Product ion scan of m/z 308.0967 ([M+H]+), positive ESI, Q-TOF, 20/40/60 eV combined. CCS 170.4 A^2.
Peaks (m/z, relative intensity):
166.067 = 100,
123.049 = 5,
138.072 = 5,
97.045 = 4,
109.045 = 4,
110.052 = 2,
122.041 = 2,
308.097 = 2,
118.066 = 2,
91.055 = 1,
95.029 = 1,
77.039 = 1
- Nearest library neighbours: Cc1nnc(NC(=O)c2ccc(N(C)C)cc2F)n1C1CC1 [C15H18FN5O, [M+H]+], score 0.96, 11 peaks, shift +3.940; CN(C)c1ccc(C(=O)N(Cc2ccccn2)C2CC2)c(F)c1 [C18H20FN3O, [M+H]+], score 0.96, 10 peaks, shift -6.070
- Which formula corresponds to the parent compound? C15H15ClFN3O
- What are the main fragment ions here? 166.067 C9H9FNO+; 138.072 C8H9FN+; 123.049 C7H6FN+
- Diagnostic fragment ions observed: 109.045 = fluorobenzyl
- Canonical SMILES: CN(C)c1ccc(C(=O)NCc2cc(Cl)ccn2)c(F)c1
